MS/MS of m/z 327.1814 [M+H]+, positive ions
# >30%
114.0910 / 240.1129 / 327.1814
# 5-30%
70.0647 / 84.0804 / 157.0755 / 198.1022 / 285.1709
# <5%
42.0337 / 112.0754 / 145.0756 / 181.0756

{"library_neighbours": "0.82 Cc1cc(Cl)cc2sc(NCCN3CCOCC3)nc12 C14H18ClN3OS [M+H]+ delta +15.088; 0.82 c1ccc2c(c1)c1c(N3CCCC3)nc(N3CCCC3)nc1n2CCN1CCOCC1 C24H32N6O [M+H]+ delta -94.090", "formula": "C18H22N4O2", "fragments": "285.1709 C16H21N4O+, 240.1129 C14H14N3O+, 198.1022 C12H12N3+, 114.0910 C6H12NO+, 70.0647 C4H8N+", "neutral_losses": "C4H9NO (morpholine) to 240.1129", "smiles": "CC(=O)c1c(C)nn2c3ccccc3n(CCN3CCOCC3)c12", "name": "1-[2-methyl-4-(2-morpholin-4-ylethyl)-4H-pyrazolo[1,5-a]benzimidazol-3-yl]ethanone", "instrument": "Orbitrap ID-X", "collision_energy": "NCE 20/30/60 merged"}
